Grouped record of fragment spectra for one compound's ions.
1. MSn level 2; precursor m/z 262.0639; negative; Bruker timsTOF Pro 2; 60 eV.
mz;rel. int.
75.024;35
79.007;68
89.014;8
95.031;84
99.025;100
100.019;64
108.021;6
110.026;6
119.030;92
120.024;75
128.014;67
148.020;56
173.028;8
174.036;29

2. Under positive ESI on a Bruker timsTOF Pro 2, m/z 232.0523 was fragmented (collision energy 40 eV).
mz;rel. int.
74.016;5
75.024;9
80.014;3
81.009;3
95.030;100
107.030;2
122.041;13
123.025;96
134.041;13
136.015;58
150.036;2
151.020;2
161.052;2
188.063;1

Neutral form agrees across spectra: 263.0712 from 262.0639 as [M-H]-, 263.0712 from 232.0523 as [M+H-CH3OH]+.
FORMULA	C12H10FN3O3
FRAGMENTS	from the [M+H-CH3OH]+ precursor, 136.015 C5H2N3O2+, 123.025 C7H4FO+, 122.041 C7H5FN+, 95.030 C6H4F+
SMILES	c1(F)cccc(C(=O)Nc2c[nH]nc2C(=O)OC)c1
NAME	methyl 4-(3-fluorobenzamido)-1H-pyrazole-3-carboxylate
